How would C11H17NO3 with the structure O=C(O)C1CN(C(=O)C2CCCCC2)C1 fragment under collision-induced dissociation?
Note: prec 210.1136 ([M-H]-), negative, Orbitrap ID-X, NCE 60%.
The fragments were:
moderate: m/z 54.0344 [C3H4N-] 52.0188 [C3H2N-] 71.0498 [C4H7O-] 41.0029 [C2HO-]
intense: m/z 41.9982 [CNO-] 139.1124 [C9H15O-] 166.1230 [C10H16NO-]
